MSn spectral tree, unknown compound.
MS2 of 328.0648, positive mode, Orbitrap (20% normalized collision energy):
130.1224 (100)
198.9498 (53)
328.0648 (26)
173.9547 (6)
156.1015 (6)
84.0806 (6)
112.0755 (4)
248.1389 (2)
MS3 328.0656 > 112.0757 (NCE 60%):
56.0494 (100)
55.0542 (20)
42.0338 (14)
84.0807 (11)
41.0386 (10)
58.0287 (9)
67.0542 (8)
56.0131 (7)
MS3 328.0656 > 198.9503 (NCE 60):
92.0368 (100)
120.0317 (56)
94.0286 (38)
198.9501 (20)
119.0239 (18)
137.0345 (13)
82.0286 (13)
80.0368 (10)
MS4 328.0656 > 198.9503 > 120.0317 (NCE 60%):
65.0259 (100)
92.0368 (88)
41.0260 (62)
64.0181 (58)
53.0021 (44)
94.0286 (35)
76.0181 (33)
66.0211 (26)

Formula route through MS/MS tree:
C13H19BrN3O2+ -(C7H9BrN2O)-> C6H10NO+
C13H19BrN3O2+ -(C7H15NO)-> C6H4BrN2O+ -(Br)-> C6H4N2O+
Question: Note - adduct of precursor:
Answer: [M+H]+
Question: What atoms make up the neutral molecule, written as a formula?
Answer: C13H18BrN3O2
Question: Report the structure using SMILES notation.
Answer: CCOCC1CCN(C(=O)Nc2ccncc2Br)C1
